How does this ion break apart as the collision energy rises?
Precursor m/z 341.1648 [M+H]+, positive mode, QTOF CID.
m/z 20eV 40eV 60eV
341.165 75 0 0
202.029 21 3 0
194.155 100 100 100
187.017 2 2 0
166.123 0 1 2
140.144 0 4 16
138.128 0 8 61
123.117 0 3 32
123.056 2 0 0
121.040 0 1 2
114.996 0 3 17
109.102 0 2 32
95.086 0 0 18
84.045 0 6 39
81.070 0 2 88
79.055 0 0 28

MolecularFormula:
C15H24N4O3S
Deduced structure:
CC1(C)CN(C(=O)CCn2cc(S(N)(=O)=O)cn2)C2CCCC21
